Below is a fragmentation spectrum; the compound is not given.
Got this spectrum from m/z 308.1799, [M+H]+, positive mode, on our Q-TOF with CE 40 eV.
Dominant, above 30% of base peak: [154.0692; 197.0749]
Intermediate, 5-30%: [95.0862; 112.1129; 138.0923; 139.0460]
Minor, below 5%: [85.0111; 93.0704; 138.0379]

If [M+H]+ is correct, the neutral compound is 308.1799 - 1.0073 = 307.1726 Da.
Of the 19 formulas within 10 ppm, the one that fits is C16H25N3OS (+2.6 ppm, RDBE 6).
Fragment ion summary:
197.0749 C9H13N2OS+, loss of C7H13N
154.0692 C8H12NS+, loss of C8H14N2O
139.0460 C7H9NS+, loss of C9H17N2O
112.1129 C7H14N+, loss of C9H12N2OS
95.0862 C7H11+, loss of C9H15N3OS
Bond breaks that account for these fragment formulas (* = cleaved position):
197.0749 *C(=O)NCCc1csc(C(C)C)n1
154.0692 *CCc1csc(C(C)C)n1
139.0460 *Cc1csc(C(C)C)n1
112.1129 *N1CC2CCCC2C1
Result: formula C16H25N3OS, SMILES CC(C)c1nc(CCNC(=O)N2CC3CCCC3C2)cs1
